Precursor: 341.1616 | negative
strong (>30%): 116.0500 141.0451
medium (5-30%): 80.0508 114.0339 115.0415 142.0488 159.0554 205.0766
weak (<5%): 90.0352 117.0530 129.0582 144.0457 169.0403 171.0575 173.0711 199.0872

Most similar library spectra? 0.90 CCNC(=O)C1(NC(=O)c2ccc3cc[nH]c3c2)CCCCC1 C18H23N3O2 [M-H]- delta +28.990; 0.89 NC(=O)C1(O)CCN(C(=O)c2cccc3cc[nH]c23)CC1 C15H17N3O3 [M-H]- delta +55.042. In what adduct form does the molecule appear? [M-H]-. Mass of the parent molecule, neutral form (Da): 342.1692. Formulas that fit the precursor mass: C18H22N4O3 (-0.9 ppm), C15H31FO3S2 (-2.9 ppm), C11H27N4O6P (+6.0 ppm), C17H27ClN2O3 (-6.3 ppm), C16H29F3S2 (+7.6 ppm); 48 CHNOPSFCl formulas within 10 ppm. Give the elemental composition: C18H22N4O3. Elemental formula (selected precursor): C18H21N4O3-. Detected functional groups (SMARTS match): amide, methoxy, urea, benzene ring, indole, piperidine. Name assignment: (3aR,7aS)-5-(1H-indole-7-carbonyl)-1-(2-methoxyethyl)-octahydro-1H-imidazo[4,5-c]pyridin-2-one. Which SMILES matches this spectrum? COCCN1C(=O)NC2CN(C(=O)c3cccc4cc[nH]c34)CCC21. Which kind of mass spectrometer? Bruker timsTOF Pro 2. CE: 60 eV. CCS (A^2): 184.3.
